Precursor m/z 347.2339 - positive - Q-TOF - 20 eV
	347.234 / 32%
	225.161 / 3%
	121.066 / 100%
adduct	[M+H]+
formula	C20H30N2O3
diagnostic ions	121.066 = methoxybenzyl
rdbe	7
smiles	C(OC)C1(C(=O)N2CCCN(Cc3ccc(OC)cc3)CC2)CCC1
